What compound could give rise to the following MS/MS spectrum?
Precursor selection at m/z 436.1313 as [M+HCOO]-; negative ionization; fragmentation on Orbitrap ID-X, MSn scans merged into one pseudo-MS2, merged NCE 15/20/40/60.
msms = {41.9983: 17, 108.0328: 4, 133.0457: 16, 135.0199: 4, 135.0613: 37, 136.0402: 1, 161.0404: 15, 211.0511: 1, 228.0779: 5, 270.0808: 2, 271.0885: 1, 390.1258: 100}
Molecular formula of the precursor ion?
C23H19FN3O5-
Annotate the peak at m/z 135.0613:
C9H8F-
Which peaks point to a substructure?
41.9983 = cyanate
Suggest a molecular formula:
C22H18FN3O3
Key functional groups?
amide; benzene ring; pyridine; aryl fluoride
Structural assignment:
NC(=O)c1cccc(Oc2ccc(NC(=O)C3CC3c3ccc(F)cc3)cn2)c1
Name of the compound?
3-({5-[(1R,2R)-2-(4-fluorophenyl)cyclopropaneamido]pyridin-2-yl}oxy)benzamide
